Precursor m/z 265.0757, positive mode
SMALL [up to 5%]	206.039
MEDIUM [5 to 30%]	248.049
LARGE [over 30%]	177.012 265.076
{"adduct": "[M+H]+", "formula": "C11H12N4O2S", "neutral_losses": "H3N (ammonia) to 248.049", "smiles": "NC(=O)CCNC(=O)c1ccc2nc(N)sc2c1", "instrument": "Orbitrap ID-X", "collision_energy": "NCE 20%"}
